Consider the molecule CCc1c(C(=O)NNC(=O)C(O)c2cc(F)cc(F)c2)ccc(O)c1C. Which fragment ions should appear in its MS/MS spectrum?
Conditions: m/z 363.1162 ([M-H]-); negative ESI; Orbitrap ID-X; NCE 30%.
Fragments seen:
(41.998) 98 / (85.004) 80 / (135.081) 71 / (143.031) 51 / (170.018) 72 / (178.087) 98 / (193.098) 116 / (201.048) 1000
